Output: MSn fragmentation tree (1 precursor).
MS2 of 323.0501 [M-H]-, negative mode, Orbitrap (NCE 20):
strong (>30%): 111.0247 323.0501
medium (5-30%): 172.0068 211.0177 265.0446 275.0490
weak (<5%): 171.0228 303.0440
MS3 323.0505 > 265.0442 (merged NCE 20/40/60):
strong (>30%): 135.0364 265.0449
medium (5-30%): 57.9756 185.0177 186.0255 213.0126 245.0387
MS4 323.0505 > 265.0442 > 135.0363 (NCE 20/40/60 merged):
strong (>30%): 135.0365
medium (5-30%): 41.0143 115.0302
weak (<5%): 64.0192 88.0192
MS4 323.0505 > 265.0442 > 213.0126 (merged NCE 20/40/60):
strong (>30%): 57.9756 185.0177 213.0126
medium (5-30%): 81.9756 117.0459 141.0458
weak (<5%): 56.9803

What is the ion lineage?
C14H12FN2O4S- -(C2H2O2)-> C12H10FN2O2S-
Which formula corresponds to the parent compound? C14H13FN2O4S
SMILES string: COC(=O)c1sc(NC(=O)COc2ccccc2F)nc1C
What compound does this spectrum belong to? methyl 2-{[(2-fluorophenoxy)acetyl]amino}-4-methyl-1,3-thiazole-5-carboxylate
